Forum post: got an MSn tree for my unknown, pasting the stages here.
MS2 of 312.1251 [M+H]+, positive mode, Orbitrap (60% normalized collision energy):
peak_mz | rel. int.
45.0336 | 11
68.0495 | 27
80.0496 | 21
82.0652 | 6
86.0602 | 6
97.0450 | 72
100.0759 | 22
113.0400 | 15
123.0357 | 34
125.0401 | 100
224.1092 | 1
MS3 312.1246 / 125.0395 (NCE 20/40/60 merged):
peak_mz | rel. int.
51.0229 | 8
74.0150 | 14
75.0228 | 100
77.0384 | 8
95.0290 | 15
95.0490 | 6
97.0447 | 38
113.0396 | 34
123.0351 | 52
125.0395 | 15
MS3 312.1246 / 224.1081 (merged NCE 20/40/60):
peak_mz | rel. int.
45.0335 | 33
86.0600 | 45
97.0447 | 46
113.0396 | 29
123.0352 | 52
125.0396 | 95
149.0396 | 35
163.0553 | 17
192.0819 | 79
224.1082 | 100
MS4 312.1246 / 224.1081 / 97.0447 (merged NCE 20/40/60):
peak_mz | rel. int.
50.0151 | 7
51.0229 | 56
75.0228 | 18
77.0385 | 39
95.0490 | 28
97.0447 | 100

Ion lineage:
C15H19FNO5+, minus C8H13NO4 gives C7H6FO+
C15H19FNO5+, minus C3H4O3 gives C12H15FNO2+, minus C6H9NO2 gives C6H6F+
1. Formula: C15H18FNO5
2. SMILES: COC(=O)C1CC(OC)CN1C(=O)COc1ccc(F)cc1
